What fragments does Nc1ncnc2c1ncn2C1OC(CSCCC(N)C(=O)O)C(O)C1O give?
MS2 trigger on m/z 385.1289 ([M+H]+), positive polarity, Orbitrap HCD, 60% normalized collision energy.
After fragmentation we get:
strong (>30%): 88.0211 [C3H6NS+] 134.0266 [C4H8NO2S+] 136.0613 [C5H6N5+]
weak (<5%): 97.0280 [C5H5O2+] 210.0676 235.0388 281.0450
